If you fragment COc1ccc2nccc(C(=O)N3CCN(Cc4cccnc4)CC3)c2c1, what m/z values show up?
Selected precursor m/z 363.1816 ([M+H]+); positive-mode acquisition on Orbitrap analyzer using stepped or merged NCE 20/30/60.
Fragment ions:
{"peakList": [[92.0493, 0.09, "C6H6N+"], [93.0572, 0.04, "C6H7N+"], [94.0649, 0.70, "C6H8N+"], [158.0599, 0.99, "C10H8NO+"], [159.0677, 0.10, "C10H9NO+"], [160.0756, 0.13, "C10H10NO+"], [186.0549, 0.69, "C11H8NO2+"], [270.1236, 0.37, "C15H16N3O2+"], [363.1809, 1.00, "C21H23N4O2+"]]}
